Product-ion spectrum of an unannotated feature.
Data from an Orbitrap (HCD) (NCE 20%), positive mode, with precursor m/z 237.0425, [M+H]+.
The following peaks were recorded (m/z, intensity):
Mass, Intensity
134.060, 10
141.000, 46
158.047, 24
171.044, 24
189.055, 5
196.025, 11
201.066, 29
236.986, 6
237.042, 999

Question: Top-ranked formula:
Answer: C11H9ClN2O2
Question: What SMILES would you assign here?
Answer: COc1cc(Cl)nn(-c2ccccc2)c1=O
Question: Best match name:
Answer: 6-Chloro-4-methoxy-2-phenyl-3(2H)-pyridazinone
